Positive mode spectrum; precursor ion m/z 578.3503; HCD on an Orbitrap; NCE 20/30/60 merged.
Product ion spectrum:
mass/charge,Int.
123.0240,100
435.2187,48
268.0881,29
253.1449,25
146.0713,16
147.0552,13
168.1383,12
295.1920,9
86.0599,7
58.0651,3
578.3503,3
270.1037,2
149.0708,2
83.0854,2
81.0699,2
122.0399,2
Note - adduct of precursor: [M+H]+. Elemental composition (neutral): C33H44FN5O3. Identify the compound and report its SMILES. C1(C(=O)NC(C)C)CCC(n2c(NC(=O)c3ccc(F)cc3)nc3ccc(CN4CCC(C(C)(C)O)CC4)cc32)CC1. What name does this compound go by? Belizatinib.
